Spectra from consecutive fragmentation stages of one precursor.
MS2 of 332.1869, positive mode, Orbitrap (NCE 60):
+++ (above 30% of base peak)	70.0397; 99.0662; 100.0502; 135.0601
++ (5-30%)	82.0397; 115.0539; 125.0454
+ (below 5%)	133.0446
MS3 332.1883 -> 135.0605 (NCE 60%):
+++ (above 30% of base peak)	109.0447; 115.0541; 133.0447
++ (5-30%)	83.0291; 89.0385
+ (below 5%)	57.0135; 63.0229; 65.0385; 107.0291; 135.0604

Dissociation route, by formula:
C17H23FN5O+ -(C8H15N5O)-> C9H8F+
- Note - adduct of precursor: [M+H]+
- From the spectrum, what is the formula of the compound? C17H22FN5O
- Give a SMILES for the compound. CC(C)(C)n1ncnc1CNC(=O)NC1CCc2cc(F)ccc21
